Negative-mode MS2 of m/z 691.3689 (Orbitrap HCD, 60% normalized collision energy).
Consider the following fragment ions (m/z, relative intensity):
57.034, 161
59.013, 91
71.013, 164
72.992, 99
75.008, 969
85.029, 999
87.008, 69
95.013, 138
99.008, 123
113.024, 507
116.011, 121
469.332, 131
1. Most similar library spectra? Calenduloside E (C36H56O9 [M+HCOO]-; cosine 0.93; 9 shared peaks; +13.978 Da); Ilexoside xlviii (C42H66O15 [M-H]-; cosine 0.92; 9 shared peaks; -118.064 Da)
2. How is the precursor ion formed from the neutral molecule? [M+HCOO]-
3. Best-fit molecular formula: C36H54O10
4. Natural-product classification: Terpenoids; Triterpenoids
5. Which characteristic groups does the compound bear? carboxylic acid, ketone, alcohol, glycoside
6. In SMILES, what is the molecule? CC1(C(=O)O)CCC2(C)CCC3(C)C(=CC(=O)C4C5(C)CCC(OC6OC(C(=O)O)C(O)C(O)C6O)C(C)(C)C5CCC43C)C2C1
7. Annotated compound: Monoglucuronylglycyrrhetinic acid
8. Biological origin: Glycyrrhiza uralensis, Glycyrrhiza inflata, among others
